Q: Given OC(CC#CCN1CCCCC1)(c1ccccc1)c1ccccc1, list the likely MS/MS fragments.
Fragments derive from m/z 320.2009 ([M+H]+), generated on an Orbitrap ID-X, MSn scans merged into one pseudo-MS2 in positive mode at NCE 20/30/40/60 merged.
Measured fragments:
mz = np.array([98.096, 103.054, 152.062, 165.070, 166.078, 167.086, 168.081, 169.089, 181.101, 182.096, 210.128, 302.190])
intensity = np.array([318, 229, 400, 538, 238, 493, 250, 279, 442, 404, 1000, 616])
label = ["C6H12N+", "C8H7+", "", "C13H9+", "C13H10+", "C13H11+", "C12H10N+", "C12H11N+", "C14H13+", "C13H12N+", "C15H16N+", "C22H24N+"]
